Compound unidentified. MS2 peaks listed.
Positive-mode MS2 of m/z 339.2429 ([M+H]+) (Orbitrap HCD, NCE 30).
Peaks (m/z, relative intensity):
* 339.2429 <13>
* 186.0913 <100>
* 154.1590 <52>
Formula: C22H30N2O
Smiles: Cc1[nH]c2c(C)cccc2c(=O)c1CN1CC2(C)CC1CC(C)(C)C2
